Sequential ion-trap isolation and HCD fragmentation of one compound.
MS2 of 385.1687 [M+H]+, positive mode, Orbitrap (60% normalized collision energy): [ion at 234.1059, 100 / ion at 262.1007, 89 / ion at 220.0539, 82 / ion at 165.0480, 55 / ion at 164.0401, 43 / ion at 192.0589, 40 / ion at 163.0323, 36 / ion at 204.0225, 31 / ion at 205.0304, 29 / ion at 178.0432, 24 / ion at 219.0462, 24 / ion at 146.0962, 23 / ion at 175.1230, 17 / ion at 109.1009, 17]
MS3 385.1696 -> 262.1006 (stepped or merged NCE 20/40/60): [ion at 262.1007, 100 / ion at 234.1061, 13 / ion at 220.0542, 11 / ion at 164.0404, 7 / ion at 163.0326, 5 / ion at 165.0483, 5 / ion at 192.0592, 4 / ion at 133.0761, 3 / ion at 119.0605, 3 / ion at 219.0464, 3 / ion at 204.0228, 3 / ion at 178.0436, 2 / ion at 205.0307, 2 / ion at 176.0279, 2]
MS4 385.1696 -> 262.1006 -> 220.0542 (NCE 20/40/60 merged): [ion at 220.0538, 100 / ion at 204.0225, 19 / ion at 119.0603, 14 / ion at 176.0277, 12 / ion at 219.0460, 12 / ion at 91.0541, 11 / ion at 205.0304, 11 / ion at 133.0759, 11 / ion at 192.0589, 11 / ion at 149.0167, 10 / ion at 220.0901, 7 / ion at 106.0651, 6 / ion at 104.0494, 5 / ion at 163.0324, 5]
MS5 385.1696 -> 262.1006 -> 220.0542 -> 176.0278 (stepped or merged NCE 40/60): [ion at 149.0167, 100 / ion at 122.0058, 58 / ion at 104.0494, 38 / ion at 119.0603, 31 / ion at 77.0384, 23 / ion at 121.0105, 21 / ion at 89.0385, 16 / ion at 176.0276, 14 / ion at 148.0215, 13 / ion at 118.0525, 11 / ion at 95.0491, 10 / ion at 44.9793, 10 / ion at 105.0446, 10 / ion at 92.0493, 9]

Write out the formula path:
C20H25N4O2S+ -(C7H9NO)-> C13H16N3OS+ -(C3H6)-> C10H10N3OS+ -(C2H4O)-> C8H6N3S+
Question: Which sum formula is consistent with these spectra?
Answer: C20H24N4O2S
Question: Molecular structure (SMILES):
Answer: COc1ccccc1NC(=O)CSc1nnc2c(n1)C1(C)CCC2C1(C)C
